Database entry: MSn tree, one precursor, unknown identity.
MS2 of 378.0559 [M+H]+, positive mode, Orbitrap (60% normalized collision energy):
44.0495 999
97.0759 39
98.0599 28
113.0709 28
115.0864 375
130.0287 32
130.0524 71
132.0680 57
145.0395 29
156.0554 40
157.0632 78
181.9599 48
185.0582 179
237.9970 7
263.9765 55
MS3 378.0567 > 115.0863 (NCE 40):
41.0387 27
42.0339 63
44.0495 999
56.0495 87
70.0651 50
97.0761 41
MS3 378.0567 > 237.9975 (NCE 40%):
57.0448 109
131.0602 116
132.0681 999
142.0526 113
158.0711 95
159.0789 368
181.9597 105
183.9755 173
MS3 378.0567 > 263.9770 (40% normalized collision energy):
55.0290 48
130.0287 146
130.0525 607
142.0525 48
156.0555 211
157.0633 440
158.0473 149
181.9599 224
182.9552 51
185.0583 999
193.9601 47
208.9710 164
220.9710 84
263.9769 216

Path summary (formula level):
C15H17BrN5O2+ -(C10H6BrN3O)-> C5H11N2O+
C15H17BrN5O2+ -(C6H8N2O2)-> C9H9BrN3+
C15H17BrN5O2+ -(C5H10N2O)-> C10H7BrN3O+
FORMULA	C15H16BrN5O2
SMILES	c1cccc(Br)c1-n1cc(NC(=O)NC2CCN(C)C2=O)cn1
